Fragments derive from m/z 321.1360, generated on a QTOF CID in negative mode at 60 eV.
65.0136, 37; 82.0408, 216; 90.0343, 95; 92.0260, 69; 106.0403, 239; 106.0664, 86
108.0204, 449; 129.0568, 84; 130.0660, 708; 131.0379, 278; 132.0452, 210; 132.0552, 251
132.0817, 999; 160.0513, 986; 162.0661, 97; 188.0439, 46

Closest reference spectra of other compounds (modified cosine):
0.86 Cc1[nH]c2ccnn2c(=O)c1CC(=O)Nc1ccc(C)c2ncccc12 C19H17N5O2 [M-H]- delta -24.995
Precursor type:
[M-H]-
Candidate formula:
C18H18N4O2
Can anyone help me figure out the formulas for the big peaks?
160.0513 C8H6N3O-; 132.0817 C9H10N-; 130.0660 C9H8N-
Elucidated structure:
Cc1[nH]c2ccnn2c(=O)c1CC(=O)Nc1ccc2c(c1)CCC2
